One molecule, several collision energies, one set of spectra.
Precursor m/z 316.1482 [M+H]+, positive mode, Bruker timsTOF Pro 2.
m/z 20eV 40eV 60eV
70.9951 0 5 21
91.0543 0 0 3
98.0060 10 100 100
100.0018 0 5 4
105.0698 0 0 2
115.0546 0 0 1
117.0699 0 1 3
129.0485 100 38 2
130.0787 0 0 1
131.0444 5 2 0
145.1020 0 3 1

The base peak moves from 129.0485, C5H9N2S+, at the lowest energy to 98.0060, C4H4NS+, at the highest.
Fragments: 129.0485 C5H9N2S+, 98.0060 C4H4NS+
Formula: C17H21N3OS
Name: 3-methyl-1-[(1,2,3,4-tetrahydronaphthalen-1-yl)methyl]-3-[(1,3-thiazol-4-yl)methyl]urea
Smiles: CN(Cc1cscn1)C(=O)NCC1CCCc2ccccc21
